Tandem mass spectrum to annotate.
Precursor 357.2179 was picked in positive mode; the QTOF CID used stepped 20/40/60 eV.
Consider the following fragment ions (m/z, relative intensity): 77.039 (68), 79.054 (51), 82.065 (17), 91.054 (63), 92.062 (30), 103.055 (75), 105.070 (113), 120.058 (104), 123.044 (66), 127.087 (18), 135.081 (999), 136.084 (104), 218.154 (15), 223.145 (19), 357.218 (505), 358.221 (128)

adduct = [M+H]+
formula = C21H28N2O3
smiles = COc1cc(CN2CCC(NC(=O)c3cc(C)oc3C)CC2)ccc1C
